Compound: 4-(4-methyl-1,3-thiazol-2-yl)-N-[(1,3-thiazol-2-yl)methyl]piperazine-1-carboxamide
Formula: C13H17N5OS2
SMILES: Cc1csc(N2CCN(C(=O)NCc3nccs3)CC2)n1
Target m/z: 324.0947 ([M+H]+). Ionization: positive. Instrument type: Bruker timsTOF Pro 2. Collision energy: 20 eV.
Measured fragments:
moderate [5–30 %] | 98.0065 [C4H4NS+],210.0707 [C9H12N3OS+]
intense [> 30 %] | 184.0908 [C8H14N3S+],141.0125 [C5H5N2OS+],324.0953 [C13H18N5OS2+]
